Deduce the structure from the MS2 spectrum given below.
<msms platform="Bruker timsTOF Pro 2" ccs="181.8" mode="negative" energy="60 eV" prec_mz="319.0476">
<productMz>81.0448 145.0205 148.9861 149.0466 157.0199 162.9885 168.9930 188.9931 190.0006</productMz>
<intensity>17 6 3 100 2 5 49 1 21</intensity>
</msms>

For [M-H]- the neutral molecule weighs 319.0476 + 1.0073 = 320.0549.
Taking C14H10F2N4OS from the 87 candidates at 10 ppm (+1.7 ppm error, RDBE 11).
Explaining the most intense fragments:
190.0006 C9H3FN2S-, loss of C5H6FN2O
81.0448 C4H5N2-, loss of C10H4F2N2OS
Note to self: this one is c1(-c2cc(F)ccc2F)csc(NC(=O)c2ccnn2C)n1, C14H10F2N4OS.
